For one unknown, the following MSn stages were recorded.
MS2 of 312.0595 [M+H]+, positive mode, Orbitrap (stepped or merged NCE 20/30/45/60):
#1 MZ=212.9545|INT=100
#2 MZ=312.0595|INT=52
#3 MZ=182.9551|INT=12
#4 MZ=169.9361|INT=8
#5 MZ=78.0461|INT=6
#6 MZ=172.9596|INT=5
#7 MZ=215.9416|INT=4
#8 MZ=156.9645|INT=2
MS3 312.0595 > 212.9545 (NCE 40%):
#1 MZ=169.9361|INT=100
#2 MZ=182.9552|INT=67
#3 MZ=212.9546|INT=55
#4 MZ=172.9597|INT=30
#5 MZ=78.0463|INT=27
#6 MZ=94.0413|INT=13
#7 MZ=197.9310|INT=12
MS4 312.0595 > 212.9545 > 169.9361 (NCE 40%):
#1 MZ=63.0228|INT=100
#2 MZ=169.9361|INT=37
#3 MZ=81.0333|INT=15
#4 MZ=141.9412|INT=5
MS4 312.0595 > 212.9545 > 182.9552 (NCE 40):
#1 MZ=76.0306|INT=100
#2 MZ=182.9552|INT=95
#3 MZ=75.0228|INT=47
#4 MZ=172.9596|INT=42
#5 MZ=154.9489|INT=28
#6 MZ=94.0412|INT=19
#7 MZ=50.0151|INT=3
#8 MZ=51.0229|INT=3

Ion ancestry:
C14H19BrNO2+ -(C6H13N)-> C8H6BrO2+ -(C2H3O)-> C6H3BrO+
Q: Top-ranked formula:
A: C14H18BrNO2
Q: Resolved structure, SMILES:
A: COc1ccc(Br)cc1C(=O)N1CCCCCC1
Q: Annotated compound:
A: azepan-1-yl(5-bromo-2-methoxyphenyl)methanone
